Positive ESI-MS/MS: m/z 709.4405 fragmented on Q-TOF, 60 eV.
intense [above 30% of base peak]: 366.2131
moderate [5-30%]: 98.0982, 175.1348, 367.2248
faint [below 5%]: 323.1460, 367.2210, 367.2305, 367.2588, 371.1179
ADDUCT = [2M+Na]+
NEUTRAL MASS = 343.2260
FORMULA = C20H29N3O2
RDBE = 8
SMILES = CCc1ccc(C2CC(C)CCN2C(=O)CCc2cn(C)nc2C)o1
